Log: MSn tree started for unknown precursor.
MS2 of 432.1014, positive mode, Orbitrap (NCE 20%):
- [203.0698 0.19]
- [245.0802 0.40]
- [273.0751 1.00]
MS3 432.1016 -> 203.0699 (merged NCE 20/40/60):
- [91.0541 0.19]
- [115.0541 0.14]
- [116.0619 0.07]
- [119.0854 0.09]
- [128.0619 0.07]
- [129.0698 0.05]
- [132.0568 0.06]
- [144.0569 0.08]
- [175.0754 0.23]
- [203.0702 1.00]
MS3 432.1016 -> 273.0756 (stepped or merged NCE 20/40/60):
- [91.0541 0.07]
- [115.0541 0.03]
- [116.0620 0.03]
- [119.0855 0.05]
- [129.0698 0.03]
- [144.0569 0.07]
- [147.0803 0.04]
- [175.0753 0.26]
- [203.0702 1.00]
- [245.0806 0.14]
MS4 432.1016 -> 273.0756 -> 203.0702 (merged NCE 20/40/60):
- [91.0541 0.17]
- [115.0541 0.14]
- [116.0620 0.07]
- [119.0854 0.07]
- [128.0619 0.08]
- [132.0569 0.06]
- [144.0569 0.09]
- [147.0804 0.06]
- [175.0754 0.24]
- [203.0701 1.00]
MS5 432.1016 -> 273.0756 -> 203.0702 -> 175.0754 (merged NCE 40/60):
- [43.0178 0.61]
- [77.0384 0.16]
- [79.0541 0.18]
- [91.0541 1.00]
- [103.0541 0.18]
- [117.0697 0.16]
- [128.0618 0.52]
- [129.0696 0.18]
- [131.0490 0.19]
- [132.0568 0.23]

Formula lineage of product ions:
C22H20ClFNO5+ -(C10H9ClFNO2)-> C12H11O3+
C22H20ClFNO5+ -(C7H7ClFN)-> C15H13O5+ -(C3H2O2)-> C12H11O3+ -(CO)-> C11H11O2+
Q: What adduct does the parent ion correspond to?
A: [M+H]+
Q: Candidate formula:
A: C22H19ClFNO5
Q: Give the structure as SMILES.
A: CC(=O)Oc1cc(C)cc2oc(=O)c(CC(=O)NCc3c(F)cccc3Cl)c(C)c12
